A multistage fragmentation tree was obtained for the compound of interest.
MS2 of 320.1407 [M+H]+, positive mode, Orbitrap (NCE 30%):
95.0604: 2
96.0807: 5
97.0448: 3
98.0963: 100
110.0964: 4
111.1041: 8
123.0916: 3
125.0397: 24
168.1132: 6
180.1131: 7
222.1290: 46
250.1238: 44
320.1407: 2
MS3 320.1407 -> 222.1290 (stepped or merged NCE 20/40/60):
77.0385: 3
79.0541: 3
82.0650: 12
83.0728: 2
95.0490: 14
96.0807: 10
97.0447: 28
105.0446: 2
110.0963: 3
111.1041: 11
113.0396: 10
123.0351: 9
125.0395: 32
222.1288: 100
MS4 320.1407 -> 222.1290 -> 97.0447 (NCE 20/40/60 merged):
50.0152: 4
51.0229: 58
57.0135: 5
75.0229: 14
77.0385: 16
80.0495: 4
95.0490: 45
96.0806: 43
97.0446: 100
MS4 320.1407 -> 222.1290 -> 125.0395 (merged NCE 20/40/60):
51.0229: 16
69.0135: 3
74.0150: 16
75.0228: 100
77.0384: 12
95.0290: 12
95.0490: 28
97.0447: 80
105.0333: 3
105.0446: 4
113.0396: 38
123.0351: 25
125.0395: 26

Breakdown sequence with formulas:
C16H19FN3O3+ -(C3H2N2O2)-> C13H17FNO+ -(C7H11NO)-> C6H6F+
C16H19FN3O3+ -(C3H2N2O2)-> C13H17FNO+ -(C6H11N)-> C7H6FO+
formula	C16H18FN3O3
smiles	N1(C(=O)COc2ccccc2F)CCCCCC1c1ncon1
